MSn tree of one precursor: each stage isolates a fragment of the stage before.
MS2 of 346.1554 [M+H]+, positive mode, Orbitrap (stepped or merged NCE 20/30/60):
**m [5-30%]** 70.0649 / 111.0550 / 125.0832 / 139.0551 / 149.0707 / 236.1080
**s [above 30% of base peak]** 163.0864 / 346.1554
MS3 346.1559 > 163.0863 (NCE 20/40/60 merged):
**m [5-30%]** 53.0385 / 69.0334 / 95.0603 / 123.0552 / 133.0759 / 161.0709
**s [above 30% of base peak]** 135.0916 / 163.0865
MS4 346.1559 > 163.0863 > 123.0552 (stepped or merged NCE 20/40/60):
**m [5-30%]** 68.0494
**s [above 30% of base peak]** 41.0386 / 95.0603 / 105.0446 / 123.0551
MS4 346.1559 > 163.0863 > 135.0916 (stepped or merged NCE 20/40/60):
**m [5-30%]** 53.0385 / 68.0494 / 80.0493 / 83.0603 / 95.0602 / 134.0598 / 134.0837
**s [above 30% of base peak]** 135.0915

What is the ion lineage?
C18H21FN3O3+ -(C9H10FNO2)-> C9H11N2O+ -(C3H4)-> C6H7N2O+
C18H21FN3O3+ -(C9H10FNO2)-> C9H11N2O+ -(CO)-> C8H11N2+
Question: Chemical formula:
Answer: C18H20FN3O3
Question: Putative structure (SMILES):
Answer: Cc1ccc(=O)n(CC2CN(C(=O)C(C)Oc3ccccc3F)C2)n1
